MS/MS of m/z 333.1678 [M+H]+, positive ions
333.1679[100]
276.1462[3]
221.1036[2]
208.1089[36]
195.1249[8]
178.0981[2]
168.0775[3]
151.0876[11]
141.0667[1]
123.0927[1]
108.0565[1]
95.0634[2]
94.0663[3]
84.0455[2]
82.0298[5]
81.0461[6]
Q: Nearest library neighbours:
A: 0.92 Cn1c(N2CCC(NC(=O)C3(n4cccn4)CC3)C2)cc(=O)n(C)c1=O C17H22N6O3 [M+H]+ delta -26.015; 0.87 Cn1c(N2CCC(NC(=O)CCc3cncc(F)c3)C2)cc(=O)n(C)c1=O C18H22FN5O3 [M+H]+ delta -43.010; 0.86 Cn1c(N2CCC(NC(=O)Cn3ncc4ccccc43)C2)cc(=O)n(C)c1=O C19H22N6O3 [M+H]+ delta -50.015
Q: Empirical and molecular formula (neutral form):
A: C15H20N6O3
Q: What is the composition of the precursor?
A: C15H21N6O3+
Q: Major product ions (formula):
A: 208.1089 C10H14N3O2+; 195.1249 C9H15N4O+; 168.0775 C7H10N3O2+; 151.0876 C8H11N2O+; 82.0298 C4H4NO+; 81.0461 C4H5N2+
Q: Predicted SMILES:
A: Cn1c(N2CCC(NC(=O)Cn3cccn3)C2)cc(=O)n(C)c1=O
Q: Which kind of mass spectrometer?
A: Bruker timsTOF Pro 2
Q: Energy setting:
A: stepped 20/40/60 eV
Q: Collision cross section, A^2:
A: 171.0
